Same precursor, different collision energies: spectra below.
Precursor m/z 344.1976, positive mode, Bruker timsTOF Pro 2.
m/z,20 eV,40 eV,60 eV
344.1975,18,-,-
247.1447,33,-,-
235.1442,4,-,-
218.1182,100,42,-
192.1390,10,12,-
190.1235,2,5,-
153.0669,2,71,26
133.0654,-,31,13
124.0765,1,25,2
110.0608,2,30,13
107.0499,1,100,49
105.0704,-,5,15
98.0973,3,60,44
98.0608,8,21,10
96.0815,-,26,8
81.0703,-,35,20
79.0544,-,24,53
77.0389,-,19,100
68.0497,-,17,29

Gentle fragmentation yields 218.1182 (C13H16NO2+) as the main ion, while stronger fragmentation makes 77.0389 (C6H5+) the main ion.
Q: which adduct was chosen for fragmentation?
[M+H]+
Fragment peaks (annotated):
247.1447 C14H19N2O2+, 218.1182 C13H16NO2+, 192.1390 C12H18NO+, 153.0669 C7H9N2O2+, 133.0654 C9H9O+, 124.0765 C7H10NO+, 110.0608 C6H8NO+, 107.0499 C7H7O+
Which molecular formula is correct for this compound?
C19H25N3O3
Which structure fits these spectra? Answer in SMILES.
Cc1noc(C)c1CNC(=O)N1CCC(COc2ccccc2)CC1
